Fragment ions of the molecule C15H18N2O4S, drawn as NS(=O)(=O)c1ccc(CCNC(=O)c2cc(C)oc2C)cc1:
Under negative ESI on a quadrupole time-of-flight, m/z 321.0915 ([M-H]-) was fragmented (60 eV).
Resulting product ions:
61.971=8 63.963=22 77.965=7 78.974=100 90.048=54 106.042=7 118.066=4 154.009=31 169.019=4
CCS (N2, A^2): 177.6
